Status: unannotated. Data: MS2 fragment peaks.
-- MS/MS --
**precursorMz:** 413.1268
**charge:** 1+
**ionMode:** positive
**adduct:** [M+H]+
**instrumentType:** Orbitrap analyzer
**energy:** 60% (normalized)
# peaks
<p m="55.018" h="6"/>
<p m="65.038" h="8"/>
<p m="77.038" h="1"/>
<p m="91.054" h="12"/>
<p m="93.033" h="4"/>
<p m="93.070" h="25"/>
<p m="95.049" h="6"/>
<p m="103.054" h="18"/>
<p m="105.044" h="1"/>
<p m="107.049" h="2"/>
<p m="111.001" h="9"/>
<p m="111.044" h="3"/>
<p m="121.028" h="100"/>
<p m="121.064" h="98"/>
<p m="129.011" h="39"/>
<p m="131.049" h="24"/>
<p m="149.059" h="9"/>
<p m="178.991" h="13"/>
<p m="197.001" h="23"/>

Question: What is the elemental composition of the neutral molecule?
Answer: C20H20N4O4S
Question: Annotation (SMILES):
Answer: CCOc1ccccc1C(=O)N1CCN(C(=O)c2cnc3sccn3c2=O)CC1
